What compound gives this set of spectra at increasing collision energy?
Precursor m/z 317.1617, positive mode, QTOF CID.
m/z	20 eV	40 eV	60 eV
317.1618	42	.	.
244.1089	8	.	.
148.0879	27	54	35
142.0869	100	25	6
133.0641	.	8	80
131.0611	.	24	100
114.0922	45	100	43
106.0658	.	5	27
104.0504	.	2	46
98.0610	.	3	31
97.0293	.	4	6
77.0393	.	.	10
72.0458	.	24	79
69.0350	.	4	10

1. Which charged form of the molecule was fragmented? [M+H]+
2. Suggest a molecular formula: C16H20N4O3
3. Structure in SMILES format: CCc1cccnc1-c1noc(C2CCC(C(=O)N(C)C)O2)n1
4. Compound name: (2R,5S)-5-[3-(3-ethylpyridin-2-yl)-1,2,4-oxadiazol-5-yl]-N,N-dimethyloxolane-2-carboxamide
